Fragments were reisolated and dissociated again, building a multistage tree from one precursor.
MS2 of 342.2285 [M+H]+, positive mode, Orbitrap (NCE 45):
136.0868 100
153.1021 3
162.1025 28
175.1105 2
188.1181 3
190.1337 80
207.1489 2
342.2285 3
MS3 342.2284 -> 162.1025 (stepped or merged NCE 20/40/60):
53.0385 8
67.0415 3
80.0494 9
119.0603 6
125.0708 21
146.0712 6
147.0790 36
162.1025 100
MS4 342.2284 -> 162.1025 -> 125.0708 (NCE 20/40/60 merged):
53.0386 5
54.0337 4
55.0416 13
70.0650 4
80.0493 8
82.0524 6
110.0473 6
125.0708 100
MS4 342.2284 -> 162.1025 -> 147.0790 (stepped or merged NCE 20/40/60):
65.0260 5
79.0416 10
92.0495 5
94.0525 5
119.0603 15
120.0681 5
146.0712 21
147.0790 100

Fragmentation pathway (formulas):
C19H28N5O+ -(C10H16N2O)-> C9H12N3+ -(CH3)-> C8H9N3+
{"formula": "C19H27N5O", "smiles": "CCc1cnc(N2CCC(COc3ccc(C(C)(C)C)nn3)C2)nc1"}
